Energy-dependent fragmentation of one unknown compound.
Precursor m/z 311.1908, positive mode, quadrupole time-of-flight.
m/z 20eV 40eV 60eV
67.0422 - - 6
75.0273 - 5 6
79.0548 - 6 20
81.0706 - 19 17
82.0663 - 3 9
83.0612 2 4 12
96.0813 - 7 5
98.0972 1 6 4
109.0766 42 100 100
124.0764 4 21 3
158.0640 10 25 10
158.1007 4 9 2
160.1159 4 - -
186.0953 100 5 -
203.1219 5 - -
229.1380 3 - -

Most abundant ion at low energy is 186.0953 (C9H16NOS+); at high energy it is 109.0766 (C6H9N2+).
Q: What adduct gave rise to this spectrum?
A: [M+H]+
Q: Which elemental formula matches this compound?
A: C15H26N4OS
Q: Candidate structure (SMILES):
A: C1CCN(C(=O)NC(C)c2cnn(C)c2)CC(SCC)C1
